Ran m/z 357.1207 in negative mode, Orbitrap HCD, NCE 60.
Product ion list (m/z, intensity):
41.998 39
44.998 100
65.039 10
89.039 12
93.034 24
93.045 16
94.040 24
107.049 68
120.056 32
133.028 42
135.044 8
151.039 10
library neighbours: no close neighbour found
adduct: [M+HCOO]-
candidate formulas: C8H18ClFN8O2 (-0.1 ppm), C15H24Cl2F2 (+0.6 ppm), C16H16N4O3 (+0.8 ppm), C10H22Cl2N6O (-2.3 ppm); 20 CHNOPSFCl formulas within 5 ppm
formula: C16H16N4O3
precursor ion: C17H17N4O5-
rdbe: 11
smiles: O=C(Cc1ccc2c(c1)OCO2)N1CC(Nc2ccncn2)C1
